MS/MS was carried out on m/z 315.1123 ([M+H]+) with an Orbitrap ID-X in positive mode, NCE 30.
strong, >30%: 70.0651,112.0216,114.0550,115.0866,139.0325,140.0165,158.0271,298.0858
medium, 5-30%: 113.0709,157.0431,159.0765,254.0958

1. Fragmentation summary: 298.0858 C12H16N3O4S+; 140.0165 C6H6NOS+; 139.0325 C6H7N2S+; 115.0866 C5H11N2O+; 114.0550 C5H8NO2+; 113.0709 C5H9N2O+; 112.0216 C5H6NS+; 70.0651 C4H8N+
2. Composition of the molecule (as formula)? C12H18N4O4S
3. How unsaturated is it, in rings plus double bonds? 6
4. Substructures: carboxylic acid; amide; urea; thiazole
5. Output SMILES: O=C(Cc1csc(C)n1)NC(CCCNC(N)=O)C(=O)O
